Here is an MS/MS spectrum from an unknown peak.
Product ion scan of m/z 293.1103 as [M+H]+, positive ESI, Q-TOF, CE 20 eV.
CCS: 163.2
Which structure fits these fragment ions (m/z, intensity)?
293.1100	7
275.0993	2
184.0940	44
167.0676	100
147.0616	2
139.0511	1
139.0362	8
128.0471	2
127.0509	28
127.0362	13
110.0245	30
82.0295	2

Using [M+H]+, the arithmetic 293.1103 - 1.0073 gives 292.1030 Da for M.
Formula: C15H14F2N2O2, +2.4 ppm, RDBE 9 (one of 37 candidates at 10 ppm).
Fragment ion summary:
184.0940 C10H12F2N+, loss of C5H3NO2
167.0676 C10H9F2+, loss of C5H6N2O2
139.0362 C8H5F2+, loss of C7H10N2O2
127.0509 C5H7N2O2+, loss of C10H8F2
127.0362 C7H5F2+, loss of C8H10N2O2
110.0245 C5H4NO2+, loss of C10H11F2N
Each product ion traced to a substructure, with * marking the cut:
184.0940 *NCC1(c2ccc(F)cc2F)CC1
167.0676 *CC1(c2ccc(F)cc2F)CC1
127.0509 *NC(=O)Cc1ccon1
110.0245 *C(=O)Cc1ccon1
Identified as O=C(Cc1ccon1)NCC1(c2ccc(F)cc2F)CC1 (molecular formula C15H14F2N2O2).
